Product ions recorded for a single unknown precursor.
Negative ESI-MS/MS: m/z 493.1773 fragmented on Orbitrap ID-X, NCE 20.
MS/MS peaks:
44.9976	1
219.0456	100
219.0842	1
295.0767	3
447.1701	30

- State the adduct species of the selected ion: [M+HCOO]-
- Which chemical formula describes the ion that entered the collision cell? C23H25N8O3S-
- Key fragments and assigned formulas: 447.1701 C22H23N8OS-
- Which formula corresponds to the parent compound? C22H24N8OS
- Annotated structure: CN(C)c1nc(N)nc(CSc2nnc(CCc3ccccc3O)n2-c2ccccc2)n1
